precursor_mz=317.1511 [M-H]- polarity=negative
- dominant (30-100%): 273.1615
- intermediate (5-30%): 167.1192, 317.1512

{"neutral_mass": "318.1580", "formula": "C17H22N2O4", "fragments": "273.1615 C16H21N2O2-; 167.1192 C9H15N2O-", "neutral_losses": "CO2 (carbon dioxide) to 273.1615", "smiles": "O=C(O)c1cccc2c1OCCN(CC(=O)N1CCCCC1)C2", "instrument": "Bruker timsTOF Pro 2", "collision_energy": "20 eV", "ccs": "180.7"}
